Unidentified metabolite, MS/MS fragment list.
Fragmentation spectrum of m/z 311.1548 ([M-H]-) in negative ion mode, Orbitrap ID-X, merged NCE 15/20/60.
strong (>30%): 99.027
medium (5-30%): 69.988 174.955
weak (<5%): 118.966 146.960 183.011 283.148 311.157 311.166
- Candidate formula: C14H24N4O2S
- Molecular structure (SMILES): CCCc1nnsc1C(=O)NC1CCN(CCOC)CC1
